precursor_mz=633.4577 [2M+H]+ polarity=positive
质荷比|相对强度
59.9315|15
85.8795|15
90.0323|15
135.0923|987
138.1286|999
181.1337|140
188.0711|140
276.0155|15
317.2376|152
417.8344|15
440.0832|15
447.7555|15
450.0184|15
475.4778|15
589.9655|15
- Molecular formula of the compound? C18H28N4O
- Identify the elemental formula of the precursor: C36H57N8O2+
- Assign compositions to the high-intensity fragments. 181.1337 C10H17N2O+, 138.1286 C9H16N+, 135.0923 C8H11N2+
- SMILES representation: Cn1nc(C2CC2)cc1CNC(=O)C1NCCC2CCCCC21
- MS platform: Bruker timsTOF Pro 2
- Which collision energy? 60 eV
- CCS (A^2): 246.1
